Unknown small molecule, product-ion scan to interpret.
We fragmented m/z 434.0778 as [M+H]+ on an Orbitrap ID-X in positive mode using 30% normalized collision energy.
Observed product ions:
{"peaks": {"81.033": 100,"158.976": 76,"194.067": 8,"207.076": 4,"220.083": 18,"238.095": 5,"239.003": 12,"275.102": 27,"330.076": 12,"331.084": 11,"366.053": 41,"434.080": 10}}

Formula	C19H17Cl2N5O3
Smiles	Cn1c(=O)c2c(nc(NCc3ccco3)n2Cc2ccc(Cl)cc2Cl)n(C)c1=O
